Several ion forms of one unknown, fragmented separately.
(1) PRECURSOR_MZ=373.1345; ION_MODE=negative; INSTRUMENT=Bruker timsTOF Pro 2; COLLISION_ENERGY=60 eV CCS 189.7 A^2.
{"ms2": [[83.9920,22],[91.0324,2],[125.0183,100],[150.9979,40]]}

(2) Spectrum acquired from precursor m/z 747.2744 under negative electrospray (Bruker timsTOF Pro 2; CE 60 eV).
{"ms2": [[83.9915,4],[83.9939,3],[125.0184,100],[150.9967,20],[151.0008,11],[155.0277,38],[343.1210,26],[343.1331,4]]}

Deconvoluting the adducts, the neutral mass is 374.1418 from 373.1345 as [M-H]-; 374.1408 from 747.2744 as [2M-H]-.
Question: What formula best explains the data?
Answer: C18H22N4O3S
Question: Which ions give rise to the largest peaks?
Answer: from the [M-H]- precursor, 150.9979 C6H3N2OS-; 125.0183 C5H5N2S-; 83.9920 C3H2NS-
Question: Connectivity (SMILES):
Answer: CN(C)C(=O)c1cccc(CCNC(=O)Nc2nc3c(s2)COCC3)c1
